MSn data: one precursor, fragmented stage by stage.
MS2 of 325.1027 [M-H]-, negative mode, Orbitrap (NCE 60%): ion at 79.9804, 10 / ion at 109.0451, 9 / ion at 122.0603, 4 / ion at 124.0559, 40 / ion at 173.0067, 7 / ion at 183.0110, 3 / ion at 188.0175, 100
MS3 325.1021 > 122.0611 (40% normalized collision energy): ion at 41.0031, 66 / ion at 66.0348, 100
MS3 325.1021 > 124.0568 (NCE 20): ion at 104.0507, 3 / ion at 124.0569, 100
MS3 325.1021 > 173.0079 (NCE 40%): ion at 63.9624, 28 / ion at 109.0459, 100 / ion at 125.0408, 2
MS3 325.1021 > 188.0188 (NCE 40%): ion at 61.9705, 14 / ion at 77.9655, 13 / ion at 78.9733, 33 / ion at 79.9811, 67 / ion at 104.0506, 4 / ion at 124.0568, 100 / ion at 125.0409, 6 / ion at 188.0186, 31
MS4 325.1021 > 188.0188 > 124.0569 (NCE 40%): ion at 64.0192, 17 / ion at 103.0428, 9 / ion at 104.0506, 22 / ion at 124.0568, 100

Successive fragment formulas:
C15H18FN2O3S- -(C8H10FNO2S)-> C7H8NO-
C15H18FN2O3S- -(C8H12N2O)-> C7H6FO2S-
C15H18FN2O3S- -(C8H11NO)-> C7H7FNO2S-
1. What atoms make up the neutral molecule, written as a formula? C15H19FN2O3S
2. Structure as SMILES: Cc1cc(S(=O)(=O)NCCC(O)c2cccn2C)ccc1F
